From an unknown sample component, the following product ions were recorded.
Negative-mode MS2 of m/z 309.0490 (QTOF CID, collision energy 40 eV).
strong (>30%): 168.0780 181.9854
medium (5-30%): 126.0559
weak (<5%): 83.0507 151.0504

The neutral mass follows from [M-H]- as 309.0490 + 1.0073 = 310.0563 Da.
Note: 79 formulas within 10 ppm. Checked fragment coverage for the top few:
C9H15N2O8P -1.1 ppm, 100%
C12H14N4O2S2 +1.5 ppm, 100%
C10H15ClN2O7 -1.6 ppm, 100%
Spectrum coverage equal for C12H14N4O2S2 and C9H15N2O8P. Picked C12H14N4O2S2, +1.5 ppm, RDBE 8.
Taking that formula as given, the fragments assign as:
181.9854 C6H4N3S2-, loss of C6H9NO2
126.0559 C6H8NO2-, loss of C6H5N3S2
Best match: c1ccc(-c2nsc(NC(=O)CCCCC(N)=O)n2)s1 [C12H14N4O2S2]
